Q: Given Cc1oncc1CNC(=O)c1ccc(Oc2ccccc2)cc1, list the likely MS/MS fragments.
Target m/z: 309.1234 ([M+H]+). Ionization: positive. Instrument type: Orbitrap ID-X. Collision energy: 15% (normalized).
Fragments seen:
81.0330	3	C5H5O+
96.0439	3	C5H6NO+
197.0594	100	C13H9O2+
214.0862	10	C13H12NO2+
226.0863	9	C14H12NO2+
309.1225	8	C18H17N2O3+
